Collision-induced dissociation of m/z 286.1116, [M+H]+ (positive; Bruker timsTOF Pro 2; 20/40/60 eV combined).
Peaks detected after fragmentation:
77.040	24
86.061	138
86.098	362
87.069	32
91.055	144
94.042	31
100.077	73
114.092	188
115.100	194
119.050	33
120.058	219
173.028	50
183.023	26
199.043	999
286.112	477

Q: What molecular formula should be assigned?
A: C13H19NO4S
Q: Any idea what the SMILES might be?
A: CCCNC(=O)C(C)Oc1ccc(S(C)(=O)=O)cc1
Q: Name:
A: 2-(4-methanesulfonylphenoxy)-N-propylpropanamide
